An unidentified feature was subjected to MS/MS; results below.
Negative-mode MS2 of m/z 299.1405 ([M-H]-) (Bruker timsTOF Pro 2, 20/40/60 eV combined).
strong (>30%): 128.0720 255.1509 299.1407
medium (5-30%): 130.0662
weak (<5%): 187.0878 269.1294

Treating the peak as [M-H]- leaves a neutral of 299.1405 + 1.0073 = 300.1478 Da.
Q: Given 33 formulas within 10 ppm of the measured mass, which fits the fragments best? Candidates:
C9H22ClFN6O2 +0.3 ppm, 92%
C8H22FN6O3P +0.9 ppm, 98%
C17H20N2O3 +1.3 ppm, 100%
C11H21N6O2P +4.7 ppm, 59%
Going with C17H20N2O3 here - most fragments fit it, +1.3 ppm off, RDBE 9.
Consistent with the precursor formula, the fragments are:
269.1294 C16H17N2O2-, loss of formaldehyde (CH2O)
255.1509 C16H19N2O-, loss of carbon dioxide (CO2)
130.0662 C9H8N-, loss of C8H11NO3
128.0720 C6H10NO2-, loss of C11H9NO
Solution: 3-methyl-1-[2-(3-methyl-1H-indol-1-yl)acetyl]pyrrolidine-3-carboxylic acid (C17H20N2O3), SMILES Cc1cn(CC(=O)N2CCC(C)(C(=O)O)C2)c2ccccc12.
